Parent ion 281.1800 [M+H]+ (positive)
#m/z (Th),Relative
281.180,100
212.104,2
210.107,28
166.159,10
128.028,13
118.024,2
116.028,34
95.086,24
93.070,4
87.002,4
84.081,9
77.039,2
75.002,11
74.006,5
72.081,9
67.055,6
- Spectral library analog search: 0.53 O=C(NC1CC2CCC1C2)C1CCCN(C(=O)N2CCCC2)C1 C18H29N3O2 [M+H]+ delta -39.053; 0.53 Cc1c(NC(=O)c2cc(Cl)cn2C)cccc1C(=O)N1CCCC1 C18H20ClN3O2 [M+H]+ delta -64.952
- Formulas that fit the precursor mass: C15H30Cl2 (+1.0 ppm), C14H24N4S (+2.0 ppm), C13H28O4S (+6.8 ppm); 12 CHNOPSFCl formulas within 10 ppm
- Determine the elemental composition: C14H24N4S
- Annotate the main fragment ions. 210.107 C10H16N3S+; 166.159 C11H20N+; 128.028 C4H6N3S+; 116.028 C3H6N3S+; 95.086 C7H11+
- Predicted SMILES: Cc1nsc(NCC2CCCCC2N2CCCC2)n1
- Instrument: Bruker timsTOF Pro 2
- CE: 20/40/60 eV combined
- Collision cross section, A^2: 161.3
